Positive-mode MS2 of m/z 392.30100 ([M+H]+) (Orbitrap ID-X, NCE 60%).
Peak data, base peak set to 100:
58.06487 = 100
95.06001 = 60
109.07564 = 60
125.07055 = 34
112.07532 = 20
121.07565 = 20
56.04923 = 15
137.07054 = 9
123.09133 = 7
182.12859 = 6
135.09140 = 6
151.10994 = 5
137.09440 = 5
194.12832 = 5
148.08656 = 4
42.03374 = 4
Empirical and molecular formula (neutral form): C21H37N5O2
Predicted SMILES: CCC1(CC)CCC(NC(=O)NCC2OCCN(C)C2c2cnn(C)c2)CC1
